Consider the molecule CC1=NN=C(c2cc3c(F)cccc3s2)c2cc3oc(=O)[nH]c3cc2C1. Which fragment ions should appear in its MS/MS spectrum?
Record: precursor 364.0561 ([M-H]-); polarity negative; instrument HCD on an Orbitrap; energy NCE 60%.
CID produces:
30-100%: 41.998,320.029,321.037,322.021. 5-30%: 151.002,172.028,292.034,294.026,349.031. 0-5%: 184.015,336.024,348.026.
